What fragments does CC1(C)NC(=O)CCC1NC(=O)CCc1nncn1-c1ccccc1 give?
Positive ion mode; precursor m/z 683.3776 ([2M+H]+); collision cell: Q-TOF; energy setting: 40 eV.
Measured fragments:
200.082 4
324.183 11
342.194 100
